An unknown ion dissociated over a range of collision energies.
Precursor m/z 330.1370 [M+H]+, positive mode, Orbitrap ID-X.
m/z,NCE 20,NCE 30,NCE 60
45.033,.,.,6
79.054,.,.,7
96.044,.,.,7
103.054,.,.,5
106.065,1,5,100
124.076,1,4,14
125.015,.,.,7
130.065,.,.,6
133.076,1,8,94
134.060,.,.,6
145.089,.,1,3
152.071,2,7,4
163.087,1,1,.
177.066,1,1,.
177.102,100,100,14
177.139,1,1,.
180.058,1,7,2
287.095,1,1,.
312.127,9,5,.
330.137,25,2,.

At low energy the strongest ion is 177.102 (C10H13N2O+), but at high energy 106.065 (C7H8N+) outgrows it.
1. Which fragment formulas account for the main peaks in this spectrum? 177.102 C10H13N2O+, 133.076 C8H9N2+, 106.065 C7H8N+
2. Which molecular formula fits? C18H20ClN3O
3. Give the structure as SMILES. CCc1cccnc1C(=O)N1CCNCC1c1cccc(Cl)c1
